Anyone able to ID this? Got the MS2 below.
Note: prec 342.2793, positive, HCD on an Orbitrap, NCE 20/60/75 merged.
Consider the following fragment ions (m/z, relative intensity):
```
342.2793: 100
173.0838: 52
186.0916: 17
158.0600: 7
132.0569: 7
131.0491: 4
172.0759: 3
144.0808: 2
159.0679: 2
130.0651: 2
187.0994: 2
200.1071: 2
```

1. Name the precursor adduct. [M+H]+
2. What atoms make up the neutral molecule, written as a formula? C23H35NO
3. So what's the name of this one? Dihydroevocarpine
4. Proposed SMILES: CCCCCCCCCCCCCc1cc(=O)c2ccccc2n1C
